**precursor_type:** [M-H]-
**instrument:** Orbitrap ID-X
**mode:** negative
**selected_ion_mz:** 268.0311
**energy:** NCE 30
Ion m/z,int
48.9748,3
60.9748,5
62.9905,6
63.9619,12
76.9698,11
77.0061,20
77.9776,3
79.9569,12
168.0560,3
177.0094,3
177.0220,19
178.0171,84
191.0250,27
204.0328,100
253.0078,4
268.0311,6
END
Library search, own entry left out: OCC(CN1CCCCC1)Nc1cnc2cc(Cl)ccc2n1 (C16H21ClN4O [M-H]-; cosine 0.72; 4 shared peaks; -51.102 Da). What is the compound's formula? C11H12ClN3OS. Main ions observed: 253.0078 C10H8ClN3OS-, 204.0328 C10H7ClN3-, 191.0250 C9H6ClN3-, 178.0171 C8H5ClN3-, 177.0220 C9H6ClN2-, 77.0061 C2H5OS-, 62.9905 CH3OS-, 60.9748 CHOS-. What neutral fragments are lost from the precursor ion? CH3 (a methyl radical) to 253.0078. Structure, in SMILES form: C[S+]([O-])CCNc1ccc2cc(Cl)cnc2n1.
